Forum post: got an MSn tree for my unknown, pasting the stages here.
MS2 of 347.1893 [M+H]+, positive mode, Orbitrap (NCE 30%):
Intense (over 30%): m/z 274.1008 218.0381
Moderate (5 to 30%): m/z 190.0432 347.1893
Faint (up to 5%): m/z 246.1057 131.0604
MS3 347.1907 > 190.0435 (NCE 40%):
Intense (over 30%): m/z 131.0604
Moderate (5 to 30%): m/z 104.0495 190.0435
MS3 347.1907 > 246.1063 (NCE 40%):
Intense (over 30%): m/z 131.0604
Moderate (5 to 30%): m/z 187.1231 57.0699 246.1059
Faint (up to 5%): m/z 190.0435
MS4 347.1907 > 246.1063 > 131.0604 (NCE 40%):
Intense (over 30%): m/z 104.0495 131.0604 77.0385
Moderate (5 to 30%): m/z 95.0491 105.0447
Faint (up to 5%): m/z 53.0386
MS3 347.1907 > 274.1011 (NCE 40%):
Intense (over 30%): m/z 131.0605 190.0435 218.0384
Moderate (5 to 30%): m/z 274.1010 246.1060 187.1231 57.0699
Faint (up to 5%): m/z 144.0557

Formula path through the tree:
C18H27N4OS+ -(C9H19NO)-> C9H8N3S+
C18H27N4OS+ -(C5H11NO)-> C13H16N3S+ -(C5H9NS)-> C8H7N2+
C18H27N4OS+ -(C4H11N)-> C14H16N3OS+
What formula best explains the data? C18H26N4OS
Structure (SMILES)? C(C)C(C)NC(=O)CSc1nc(NCCCC)c2ccccc2n1
